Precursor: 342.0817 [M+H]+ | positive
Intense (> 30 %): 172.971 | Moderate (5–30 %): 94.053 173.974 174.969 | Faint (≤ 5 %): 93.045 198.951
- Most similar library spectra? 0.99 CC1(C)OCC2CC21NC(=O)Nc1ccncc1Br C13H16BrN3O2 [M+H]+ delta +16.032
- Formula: C14H20BrN3O2
- Which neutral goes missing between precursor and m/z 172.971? C9H15NO2
- Translate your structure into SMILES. CC1(C)CC(NC(=O)Nc2ccncc2Br)C(C)(C)O1
- Instrument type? Bruker timsTOF Pro 2
- Energy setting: 40 eV
- Collision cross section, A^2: 179.9
